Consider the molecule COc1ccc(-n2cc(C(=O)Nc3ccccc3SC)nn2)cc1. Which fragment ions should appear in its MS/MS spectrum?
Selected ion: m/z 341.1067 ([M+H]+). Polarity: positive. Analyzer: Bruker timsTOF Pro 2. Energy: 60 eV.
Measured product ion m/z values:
77.038=20 "C6H5+"
92.025=17
103.042=33 "C7H5N+"
104.049=20 "C7H6N+"
108.045=14
116.050=25
119.049=24
131.037=100
132.044=51
133.053=16
134.059=16
136.022=44 "C7H6NS+"
144.044=23
146.061=29
159.032=32
196.075=12
